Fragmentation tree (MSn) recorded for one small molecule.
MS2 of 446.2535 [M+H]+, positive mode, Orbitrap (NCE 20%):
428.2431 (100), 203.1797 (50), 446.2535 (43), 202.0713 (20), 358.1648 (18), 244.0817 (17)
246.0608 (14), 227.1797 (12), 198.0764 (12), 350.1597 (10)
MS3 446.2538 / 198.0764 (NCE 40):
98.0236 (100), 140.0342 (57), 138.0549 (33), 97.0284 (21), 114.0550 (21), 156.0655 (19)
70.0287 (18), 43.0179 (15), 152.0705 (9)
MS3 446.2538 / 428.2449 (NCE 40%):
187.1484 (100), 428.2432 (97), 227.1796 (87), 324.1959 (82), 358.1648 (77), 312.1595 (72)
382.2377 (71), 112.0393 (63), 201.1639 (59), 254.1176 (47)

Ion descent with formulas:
C25H36NO6+, minus C16H24O2 gives C9H12NO4+
C25H36NO6+, minus H2O gives C25H34NO5+
Predicted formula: C25H35NO6. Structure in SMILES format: C1(=O)C(=C(O)C2C(C(C)=CC)C=CC3CC(C)CC(C)C32)C(=O)NC1CC(C)(O)C(=O)O.
